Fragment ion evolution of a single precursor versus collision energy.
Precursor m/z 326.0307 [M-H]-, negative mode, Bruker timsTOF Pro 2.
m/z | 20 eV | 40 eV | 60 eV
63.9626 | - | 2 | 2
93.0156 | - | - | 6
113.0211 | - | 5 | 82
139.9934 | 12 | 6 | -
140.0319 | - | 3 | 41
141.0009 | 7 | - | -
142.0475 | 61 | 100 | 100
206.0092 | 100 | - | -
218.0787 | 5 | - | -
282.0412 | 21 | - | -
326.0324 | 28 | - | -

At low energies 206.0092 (C7H6F2NO2S-) dominates the spectrum; 142.0475 (C7H6F2N-) does so at high energies.
Formula: C14H11F2NO4S
Smiles: c1(F)cc(N(C)S(=O)(=O)c2cccc(C(=O)O)c2)ccc1F
